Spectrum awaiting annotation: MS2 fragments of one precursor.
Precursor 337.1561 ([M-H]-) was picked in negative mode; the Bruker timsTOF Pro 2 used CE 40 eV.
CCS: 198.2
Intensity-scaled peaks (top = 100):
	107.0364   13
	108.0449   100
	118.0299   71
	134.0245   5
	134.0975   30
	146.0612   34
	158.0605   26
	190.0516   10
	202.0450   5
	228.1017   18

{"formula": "C20H22N2O3", "smiles": "CC(C)c1cccc(N2CC(C(=O)Nc3ccccc3O)CC2=O)c1"}
